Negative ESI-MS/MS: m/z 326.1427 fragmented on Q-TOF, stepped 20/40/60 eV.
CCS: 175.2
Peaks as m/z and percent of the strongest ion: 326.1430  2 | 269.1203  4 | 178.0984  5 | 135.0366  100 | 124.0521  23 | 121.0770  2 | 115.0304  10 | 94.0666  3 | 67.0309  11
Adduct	[M-H]-
Neutral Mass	327.1495
Candidate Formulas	C17H18FN5O (+1.3 ppm), C16H25NO4S (-1.4 ppm), C9H25N7O2S2 (-3.5 ppm), C15H23FN3O2P (-3.7 ppm), C12H24F2N3O3P (-7.2 ppm); 36 CHNOPSFCl formulas within 10 ppm
Formula	C17H18FN5O
Fragments	269.1203 C15H14FN4-; 178.0984 C9H12N3O-; 135.0366 C7H4FN2-; 124.0521 C5H6N3O-; 115.0304 C7H3N2-
Smiles	CNC(=O)c1ccn(C2CCCN(c3cccc(F)c3C#N)C2)n1
